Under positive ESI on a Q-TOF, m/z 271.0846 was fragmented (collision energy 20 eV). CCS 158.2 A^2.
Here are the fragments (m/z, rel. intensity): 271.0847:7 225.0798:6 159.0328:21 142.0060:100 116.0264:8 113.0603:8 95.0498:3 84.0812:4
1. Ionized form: [M+H]+
2. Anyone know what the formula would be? C12H15ClN2O3
3. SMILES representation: Cn1cc(Cl)cc1C(=O)NC(C)(C(=O)O)C1CC1
